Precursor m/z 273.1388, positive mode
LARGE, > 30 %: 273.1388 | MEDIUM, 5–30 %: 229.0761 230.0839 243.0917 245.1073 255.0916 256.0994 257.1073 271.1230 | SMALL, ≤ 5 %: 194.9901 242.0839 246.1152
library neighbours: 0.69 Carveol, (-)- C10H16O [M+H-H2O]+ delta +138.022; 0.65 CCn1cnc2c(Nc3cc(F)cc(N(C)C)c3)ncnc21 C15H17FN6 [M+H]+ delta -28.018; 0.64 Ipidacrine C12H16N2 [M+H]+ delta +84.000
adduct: [M+H]+
formula: C19H16N2
precursor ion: C19H17N2+
fragments: 257.1073 C18H13N2+; 245.1073 C17H13N2+; 230.0839 C16H10N2+
neutral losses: C2H4 (ethylene) to 245.1073
class: Organoheterocyclic compounds / Indoles and derivatives
np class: Alkaloids / Tryptophan alkaloids / Carboline alkaloids
smiles: c1ccc2c3ccn4cc5c(cc4c-3nc2c1)CCCC5
name: Sempervirene
reported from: Gelsemium sempervirens, Gelsemium elegans
instrument: Orbitrap ID-X, MSn scans merged into one pseudo-MS2
collision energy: NCE 20/40/60/75 merged
